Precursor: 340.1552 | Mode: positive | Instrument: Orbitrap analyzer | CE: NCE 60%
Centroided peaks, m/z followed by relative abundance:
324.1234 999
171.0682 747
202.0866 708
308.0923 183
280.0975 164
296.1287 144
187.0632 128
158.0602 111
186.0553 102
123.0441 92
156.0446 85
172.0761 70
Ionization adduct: [M+H]+. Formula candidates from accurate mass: C17H22FNO5 (-0.8 ppm), C11H23FN5O4P (+2.2 ppm), C20H21NO4 (+2.6 ppm), C8H21F4N7OS (+4.4 ppm); 22 CHNOPSFCl formulas within 5 ppm. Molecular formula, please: C20H21NO4. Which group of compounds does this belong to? Benzylisoquinolines. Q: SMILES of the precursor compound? COc1ccc(Cc2nccc3cc(OC)c(OC)cc23)cc1OC. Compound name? papaverine.
